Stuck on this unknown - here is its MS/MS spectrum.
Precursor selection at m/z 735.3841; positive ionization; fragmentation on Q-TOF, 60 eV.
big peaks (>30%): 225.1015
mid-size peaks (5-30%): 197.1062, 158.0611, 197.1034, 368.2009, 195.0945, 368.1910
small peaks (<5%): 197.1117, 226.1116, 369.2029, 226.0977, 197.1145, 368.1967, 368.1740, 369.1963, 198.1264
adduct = [2M+H]+
formula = C21H25N3O3
smiles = c1cccc(C)c1-n1ncc(C(=O)OCC(=O)N2CCCCC2)c1C1CC1
